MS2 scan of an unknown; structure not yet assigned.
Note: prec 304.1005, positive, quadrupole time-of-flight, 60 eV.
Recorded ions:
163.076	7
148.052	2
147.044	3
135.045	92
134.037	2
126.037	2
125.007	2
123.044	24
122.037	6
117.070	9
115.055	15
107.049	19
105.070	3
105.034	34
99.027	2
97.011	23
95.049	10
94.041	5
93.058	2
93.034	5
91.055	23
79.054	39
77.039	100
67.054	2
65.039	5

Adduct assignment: [M+H]+
Computed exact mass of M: 303.0929
Which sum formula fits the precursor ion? C16H18NO3S+
Which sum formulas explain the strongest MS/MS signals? 135.045 C8H7O2+, 123.044 C7H7O2+, 105.034 C7H5O+, 79.054 C6H7+, 77.039 C6H5+
Fragment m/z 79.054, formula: C6H7+
Neutral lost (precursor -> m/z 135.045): C8H11NOS
Which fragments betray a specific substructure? 91.055 = benzyl/tropylium; 77.039 = phenyl
Neutral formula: C16H17NO3S
Degree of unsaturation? 9
List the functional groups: amide; benzene ring; thiophene
So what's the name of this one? N-[(3,4-dihydro-2H-1,5-benzodioxepin-6-yl)methyl]-2-(thiophen-2-yl)acetamide
Compound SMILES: O=C(Cc1cccs1)NCc1cccc2c1OCCCO2
